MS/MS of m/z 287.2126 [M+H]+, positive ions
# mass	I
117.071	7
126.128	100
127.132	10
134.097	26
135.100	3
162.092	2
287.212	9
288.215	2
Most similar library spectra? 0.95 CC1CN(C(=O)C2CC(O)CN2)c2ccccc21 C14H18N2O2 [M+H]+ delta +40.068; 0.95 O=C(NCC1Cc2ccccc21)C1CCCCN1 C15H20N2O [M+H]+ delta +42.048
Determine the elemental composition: C18H26N2O
Elucidated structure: c1ccccc1C1CC1NC(=O)C(N)CC1CCCCC1
Which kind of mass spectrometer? Bruker timsTOF Pro 2
CE: 20 eV
CCS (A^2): 185.4
